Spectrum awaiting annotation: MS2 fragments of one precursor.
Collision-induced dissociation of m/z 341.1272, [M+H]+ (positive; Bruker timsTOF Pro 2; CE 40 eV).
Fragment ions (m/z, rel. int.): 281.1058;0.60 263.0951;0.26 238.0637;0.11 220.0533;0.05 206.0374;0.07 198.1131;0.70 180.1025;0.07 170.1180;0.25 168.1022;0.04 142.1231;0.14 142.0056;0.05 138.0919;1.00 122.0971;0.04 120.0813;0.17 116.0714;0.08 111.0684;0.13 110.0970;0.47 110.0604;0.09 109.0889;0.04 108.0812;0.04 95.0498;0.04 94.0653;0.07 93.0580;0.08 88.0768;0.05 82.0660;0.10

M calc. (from [M+H]+): 341.1272 - 1.0073 = 340.1199 Da
Taking C16H21ClN2O4 from the 73 candidates at 10 ppm (+2.8 ppm error, RDBE 7).
Fragment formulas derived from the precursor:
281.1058 C14H18ClN2O2+, loss of C2H4O2
263.0951 C14H16ClN2O+, loss of C2H6O3
198.1131 C10H16NO3+, loss of C6H6ClNO
170.1180 C9H16NO2+, loss of C7H6ClNO2
138.0919 C8H12NO+, loss of C8H10ClNO3
120.0813 C8H10N+, loss of C8H12ClNO4
110.0970 C7H12N+, loss of C9H10ClNO4
The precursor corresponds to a C16H21ClN2O4 species with structure COC(=O)C(C)N1CCC(C(=O)Nc2cc(Cl)ccc2O)CC1.
